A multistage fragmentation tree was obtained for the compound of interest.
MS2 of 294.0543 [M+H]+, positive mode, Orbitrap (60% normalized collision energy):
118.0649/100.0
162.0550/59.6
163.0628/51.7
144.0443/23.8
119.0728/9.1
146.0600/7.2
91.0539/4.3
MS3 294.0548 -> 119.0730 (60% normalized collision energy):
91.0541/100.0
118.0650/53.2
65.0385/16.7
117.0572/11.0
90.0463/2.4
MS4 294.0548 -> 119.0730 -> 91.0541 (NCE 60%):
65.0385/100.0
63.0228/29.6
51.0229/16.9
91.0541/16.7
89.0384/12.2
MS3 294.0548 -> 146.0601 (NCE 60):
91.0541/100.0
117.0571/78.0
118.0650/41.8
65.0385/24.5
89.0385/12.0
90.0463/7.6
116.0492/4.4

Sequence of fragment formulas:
C12H12N3O4S+ -(C4H3N2O4S)-> C8H9N+ -(CH2N)-> C7H7+
C12H12N3O4S+ -(C3H4N2O3S)-> C9H8NO+
FORMULA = C12H11N3O4S
SMILES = O=S(=O)(c1cnc[nH]1)N1CCc2cc(C(=O)O)ccc21
NAME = 1-(1H-imidazole-4-sulfonyl)-2,3-dihydro-1H-indole-5-carboxylic acid
